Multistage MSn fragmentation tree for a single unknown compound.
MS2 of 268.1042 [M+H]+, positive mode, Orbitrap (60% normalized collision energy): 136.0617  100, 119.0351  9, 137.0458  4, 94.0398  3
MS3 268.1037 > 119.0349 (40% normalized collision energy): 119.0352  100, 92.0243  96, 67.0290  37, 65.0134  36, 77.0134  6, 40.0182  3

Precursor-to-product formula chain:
C10H14N5O4+ -(C5H11NO4)-> C5H3N4+
{"formula": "C10H13N5O4", "class": "Nucleosides, nucleotides, and analogues > Purine nucleosides", "np_class": "Carbohydrates; Nucleosides", "smiles": "Nc1ncnc2c1ncn2C1OC(CO)C(O)C1O", "reported_from": "Crocus sativus, Ophiocordyceps sinensis and 58 more"}
